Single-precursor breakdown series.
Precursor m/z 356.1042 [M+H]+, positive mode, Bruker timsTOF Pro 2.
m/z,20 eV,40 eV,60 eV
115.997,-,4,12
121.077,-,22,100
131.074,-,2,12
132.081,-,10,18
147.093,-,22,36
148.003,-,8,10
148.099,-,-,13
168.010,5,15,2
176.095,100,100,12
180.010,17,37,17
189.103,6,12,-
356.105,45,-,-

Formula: C16H16F3N3OS
Smiles: c12ccc(NCc3cnc(CC(F)(F)F)s3)cc1CCCC(=O)N2
